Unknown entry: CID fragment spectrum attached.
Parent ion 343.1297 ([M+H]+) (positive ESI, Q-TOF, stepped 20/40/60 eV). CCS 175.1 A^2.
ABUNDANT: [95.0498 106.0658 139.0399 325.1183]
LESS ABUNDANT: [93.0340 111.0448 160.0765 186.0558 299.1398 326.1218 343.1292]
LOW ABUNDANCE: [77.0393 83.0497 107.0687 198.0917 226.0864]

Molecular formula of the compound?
C18H18N2O5
Connectivity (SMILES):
Cc1cc(CNC(=O)C2CC(=O)N(c3ccccc3)C2)oc1C(=O)O
Known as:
3-methyl-5-{[(5-oxo-1-phenylpyrrolidin-3-yl)formamido]methyl}furan-2-carboxylic acid
